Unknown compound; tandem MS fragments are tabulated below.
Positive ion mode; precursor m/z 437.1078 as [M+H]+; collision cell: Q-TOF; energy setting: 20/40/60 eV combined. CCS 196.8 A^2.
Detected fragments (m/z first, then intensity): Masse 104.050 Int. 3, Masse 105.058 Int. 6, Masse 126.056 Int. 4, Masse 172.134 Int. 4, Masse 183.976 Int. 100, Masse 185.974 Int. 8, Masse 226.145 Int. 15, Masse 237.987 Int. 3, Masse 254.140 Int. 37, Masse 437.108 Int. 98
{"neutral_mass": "436.0998", "precursor_ion": "C20H26BrN2O4+", "fragments": "254.140 C13H20NO4+; 226.145 C12H20NO3+; 183.976 C7H7BrN+; 172.134 C9H18NO2+; 126.056 C6H8NO2+; 105.058 C7H7N+; 104.050 C7H6N+", "formula": "C20H25BrN2O4", "groups": "amide; lactam; benzene ring; aryl bromide", "smiles": "O=C(C1CC(=O)N(c2cccc(Br)c2)C1)N1CCOCC2(CCOCC2)C1"}
